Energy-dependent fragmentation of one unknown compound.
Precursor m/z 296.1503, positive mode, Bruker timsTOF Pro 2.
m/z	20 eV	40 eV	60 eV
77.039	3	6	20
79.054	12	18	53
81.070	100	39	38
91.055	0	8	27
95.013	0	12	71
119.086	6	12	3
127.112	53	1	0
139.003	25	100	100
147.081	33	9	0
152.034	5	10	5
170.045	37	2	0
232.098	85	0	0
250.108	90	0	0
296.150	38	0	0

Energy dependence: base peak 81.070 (C6H9+) at low CE -> 139.003 (C6H3O4+) at high CE.
Precursor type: [M+H]+. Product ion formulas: 250.108 C13H16NO4+, 232.098 C13H14NO3+, 170.045 C7H8NO4+, 139.003 C6H3O4+, 127.112 C8H15O+, 95.013 C5H3O2+, 91.055 C7H7+, 81.070 C6H9+. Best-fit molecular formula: C15H21NO5. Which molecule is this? 5-[(3-ethoxy-2,2-dimethylcyclobutyl)(methyl)carbamoyl]furan-2-carboxylic acid. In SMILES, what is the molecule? CCOC1CC(N(C)C(=O)c2ccc(C(=O)O)o2)C1(C)C.
